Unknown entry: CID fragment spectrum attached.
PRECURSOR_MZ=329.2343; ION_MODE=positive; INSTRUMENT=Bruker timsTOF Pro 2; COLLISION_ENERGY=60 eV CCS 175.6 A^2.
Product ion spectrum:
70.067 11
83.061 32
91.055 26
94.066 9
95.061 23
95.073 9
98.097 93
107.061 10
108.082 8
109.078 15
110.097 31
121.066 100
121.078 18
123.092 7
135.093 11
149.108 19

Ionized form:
[M+H]+
Predicted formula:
C19H28N4O
Tentative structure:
COc1cccc(CNCC2CCCN(C)C2c2cncn2C)c1
